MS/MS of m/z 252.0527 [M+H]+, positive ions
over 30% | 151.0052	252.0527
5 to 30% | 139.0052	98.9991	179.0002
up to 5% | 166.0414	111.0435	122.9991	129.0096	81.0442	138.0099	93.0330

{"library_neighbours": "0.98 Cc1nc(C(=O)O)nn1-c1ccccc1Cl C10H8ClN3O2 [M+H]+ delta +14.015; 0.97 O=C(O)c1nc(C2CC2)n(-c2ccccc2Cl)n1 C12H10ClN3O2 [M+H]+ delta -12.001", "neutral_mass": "251.0462", "formula": "C11H10ClN3O2", "rdbe": "8", "groups": "carboxylic acid, benzene ring, aryl chloride", "smiles": "CCc1nc(C(=O)O)nn1-c1ccccc1Cl", "name": "1-(2-chlorophenyl)-5-ethyl-1H-1,2,4-triazole-3-carboxylic acid", "instrument": "Orbitrap ID-X", "collision_energy": "45% (normalized)"}
